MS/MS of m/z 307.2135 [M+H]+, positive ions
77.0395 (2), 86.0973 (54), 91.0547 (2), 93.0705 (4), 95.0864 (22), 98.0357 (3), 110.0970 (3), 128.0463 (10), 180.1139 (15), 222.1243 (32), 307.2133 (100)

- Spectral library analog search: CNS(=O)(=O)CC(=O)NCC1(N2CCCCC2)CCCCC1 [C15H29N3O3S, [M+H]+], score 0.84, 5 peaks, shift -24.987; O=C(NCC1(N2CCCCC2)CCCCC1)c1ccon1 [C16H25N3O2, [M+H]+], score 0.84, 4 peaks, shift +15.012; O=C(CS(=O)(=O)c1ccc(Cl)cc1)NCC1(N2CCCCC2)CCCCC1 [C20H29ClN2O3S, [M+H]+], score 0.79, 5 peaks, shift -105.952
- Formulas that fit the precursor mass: C16H26N4O2 (+2.1 ppm), C16H34OS2 (+3.6 ppm), C15H31ClN2O2 (-3.9 ppm), C11H27ClN8 (+4.9 ppm); 11 CHNOPSFCl formulas within 10 ppm
- What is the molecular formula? C16H26N4O2
- NEUTRAL_LOSSES: C5H11N (piperidine) to 222.1243
- Structural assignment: Cc1nc(C(=O)NCC2(N3CCCCC3)CCCCC2)no1
- Instrument: Bruker timsTOF Pro 2
- Collision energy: 20/40/60 eV combined
- CCS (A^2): 172.9
